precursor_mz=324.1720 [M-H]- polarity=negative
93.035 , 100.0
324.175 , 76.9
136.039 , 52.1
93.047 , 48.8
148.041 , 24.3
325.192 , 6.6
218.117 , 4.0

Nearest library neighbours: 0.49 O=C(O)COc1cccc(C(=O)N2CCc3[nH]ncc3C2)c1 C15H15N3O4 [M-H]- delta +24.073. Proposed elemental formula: C19H23N3O2. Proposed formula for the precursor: C19H22N3O2-. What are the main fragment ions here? 218.117 C13H16NO2-, 148.041 C8H6NO2-, 136.039 C7H6NO2-, 93.047 C5H5N2-, 93.035 C6H5O-. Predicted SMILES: O=C(NCCC1CCN(c2ccncc2)CC1)c1cccc(O)c1. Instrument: Bruker timsTOF Pro 2. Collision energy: 40 eV. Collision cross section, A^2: 193.3.
